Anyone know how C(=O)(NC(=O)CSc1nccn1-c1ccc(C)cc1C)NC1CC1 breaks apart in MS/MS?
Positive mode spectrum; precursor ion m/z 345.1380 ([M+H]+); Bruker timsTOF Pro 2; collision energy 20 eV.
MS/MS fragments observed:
[290.078,6] [288.081,100] [245.075,11]
Collision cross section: 184.5
